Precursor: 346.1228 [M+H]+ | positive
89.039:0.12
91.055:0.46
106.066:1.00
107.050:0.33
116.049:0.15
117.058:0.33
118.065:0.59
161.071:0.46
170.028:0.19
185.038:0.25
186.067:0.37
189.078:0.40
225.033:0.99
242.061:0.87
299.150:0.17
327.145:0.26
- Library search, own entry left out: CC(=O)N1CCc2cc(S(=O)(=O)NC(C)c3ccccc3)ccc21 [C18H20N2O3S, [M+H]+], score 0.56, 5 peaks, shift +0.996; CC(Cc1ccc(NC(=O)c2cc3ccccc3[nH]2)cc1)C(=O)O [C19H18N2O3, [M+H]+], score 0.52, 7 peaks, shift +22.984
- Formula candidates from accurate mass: C15H13F2N7O (+1.6 ppm), C11H18F3N3O6 (+2.2 ppm), C17H19N3O3S (+2.4 ppm), C14H23N3O3S2 (-7.4 ppm), C17H16FN3O4 (+8.8 ppm); 72 CHNOPSFCl formulas within 10 ppm
- Neutral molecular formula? C17H19N3O3S
- Determine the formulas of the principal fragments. 161.071 C9H9N2O+; 118.065 C8H8N+; 117.058 C8H7N+; 106.066 C7H8N+; 91.055 C7H7+
- Proposed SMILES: NS(=O)(=O)c1ccc(CNC(=O)N2CCC2c2ccccc2)cc1
- Instrument: Bruker timsTOF Pro 2
- Energy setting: 20/40/60 eV combined
- Collision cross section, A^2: 182.4
